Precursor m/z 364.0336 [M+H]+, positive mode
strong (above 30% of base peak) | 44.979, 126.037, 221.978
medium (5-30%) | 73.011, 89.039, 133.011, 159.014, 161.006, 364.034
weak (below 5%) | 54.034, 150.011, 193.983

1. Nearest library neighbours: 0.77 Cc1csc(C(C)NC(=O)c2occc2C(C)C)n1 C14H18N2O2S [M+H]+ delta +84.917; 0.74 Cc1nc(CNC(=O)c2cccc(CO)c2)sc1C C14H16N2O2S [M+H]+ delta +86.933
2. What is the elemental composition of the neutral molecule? C16H14ClN3OS2
3. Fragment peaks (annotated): 221.978 C10H5ClNOS+, 193.983 C9H5ClNS+, 159.014 C9H5NS+, 126.037 C6H8NS+, 54.034 C3H4N+
4. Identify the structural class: Azoles / Thiazoles
5. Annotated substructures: amide, benzene ring, thiazole, aryl chloride
6. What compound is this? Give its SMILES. Cc1csc(CCNC(=O)c2sc(Cl)nc2-c2ccccc2)n1
7. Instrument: Orbitrap ID-X, MSn scans merged into one pseudo-MS2
8. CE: merged NCE 20/30/40/60
